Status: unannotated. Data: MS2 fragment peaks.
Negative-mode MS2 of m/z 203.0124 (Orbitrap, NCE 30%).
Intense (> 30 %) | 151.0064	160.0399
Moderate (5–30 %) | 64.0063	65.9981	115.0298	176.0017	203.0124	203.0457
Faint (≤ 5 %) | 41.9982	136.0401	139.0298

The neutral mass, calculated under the [M-H]- assumption, is 203.0124 + 1.0073 = 204.0197 Da.
Of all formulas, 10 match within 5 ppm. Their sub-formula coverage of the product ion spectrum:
C7H9FN2S2 +2.7 ppm, 8%
C4H10F2N2OS2 -2.9 ppm, 4%
C9H5ClN4 -2.9 ppm, 65%
C6H8N2O4S -3.9 ppm, 65%
Fragment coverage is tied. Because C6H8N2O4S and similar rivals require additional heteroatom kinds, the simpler C9H5ClN4 is chosen (-2.9 ppm; RDBE 9).
Fragments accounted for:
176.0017 C8H3ClN3-, loss of hydrogen cyanide (CHN)
151.0064 C7H4ClN2-, loss of C2N2
115.0298 C7H3N2-, loss of C2HClN2
Proposed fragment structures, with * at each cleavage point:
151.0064 *C(*)=NNc1cccc(Cl)c1
Everything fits cccp, C9H5ClN4, SMILES N#CC(C#N)=NNc1cccc(Cl)c1.
